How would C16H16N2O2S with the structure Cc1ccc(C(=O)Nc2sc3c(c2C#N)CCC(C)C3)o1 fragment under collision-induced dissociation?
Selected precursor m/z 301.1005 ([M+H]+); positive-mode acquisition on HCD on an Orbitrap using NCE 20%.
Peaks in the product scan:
62.0183 Th / 10
83.0489 Th / 13 <C5H7O+>
109.0281 Th / 100 <C6H5O2+>
283.0901 Th / 12 <C16H15N2OS+>
